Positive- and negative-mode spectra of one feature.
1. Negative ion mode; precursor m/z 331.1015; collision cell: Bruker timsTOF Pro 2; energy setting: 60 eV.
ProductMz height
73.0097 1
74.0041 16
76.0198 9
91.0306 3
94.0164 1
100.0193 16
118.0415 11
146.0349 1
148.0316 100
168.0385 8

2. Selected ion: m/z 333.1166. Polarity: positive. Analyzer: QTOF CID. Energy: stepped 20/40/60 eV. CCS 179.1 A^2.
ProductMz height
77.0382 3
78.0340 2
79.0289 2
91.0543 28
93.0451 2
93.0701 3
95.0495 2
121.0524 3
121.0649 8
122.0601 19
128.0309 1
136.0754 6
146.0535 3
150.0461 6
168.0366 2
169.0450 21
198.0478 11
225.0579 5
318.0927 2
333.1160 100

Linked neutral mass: 332.1088 from 331.1015 as [M-H]-, 332.1093 from 333.1166 as [M+H]+
- Provide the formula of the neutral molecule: C16H14F2N4O2
- Which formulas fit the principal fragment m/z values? from the [M+H]+ precursor, 198.0478 C8H6F2N3O+; 136.0754 C8H10NO+; 122.0601 C7H8NO+; 121.0649 C8H9O+; 91.0543 C7H7+
- SMILES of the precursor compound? COc1ccccc1CNC(=O)c1ccc2nnc(C(F)F)n2c1
- Library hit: 3-(difluoromethyl)-N-[(2-methoxyphenyl)methyl]-[1,2,4]triazolo[4,3-a]pyridine-6-carboxamide
